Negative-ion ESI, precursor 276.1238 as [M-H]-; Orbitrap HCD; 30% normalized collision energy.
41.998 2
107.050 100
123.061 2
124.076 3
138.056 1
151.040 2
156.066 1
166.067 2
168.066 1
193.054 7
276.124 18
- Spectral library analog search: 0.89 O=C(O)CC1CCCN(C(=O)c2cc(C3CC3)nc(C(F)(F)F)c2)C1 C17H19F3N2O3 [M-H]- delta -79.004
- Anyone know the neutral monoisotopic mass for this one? 277.1314
- Formula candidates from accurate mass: C15H19NO4 (-1.2 ppm), C10H20ClN5O2 (+1.9 ppm), C10H19F4NO3 (+3.5 ppm), C8H19N7O2S (-3.7 ppm); 8 CHNOPSFCl formulas within 5 ppm
- Composition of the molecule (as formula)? C15H19NO4
- How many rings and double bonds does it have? 7
- Predicted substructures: carboxylic acid; carbamate; benzene ring; piperidine
- Write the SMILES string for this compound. CC1CCC(C(=O)O)CN1C(=O)OCc1ccccc1
